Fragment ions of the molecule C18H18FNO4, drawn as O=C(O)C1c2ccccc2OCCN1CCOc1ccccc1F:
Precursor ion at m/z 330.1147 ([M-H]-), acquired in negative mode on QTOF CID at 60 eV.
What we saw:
```text
91.020|0.12
111.025|1.00 C6H4FO-
169.065|0.03
```
CCS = 178.1
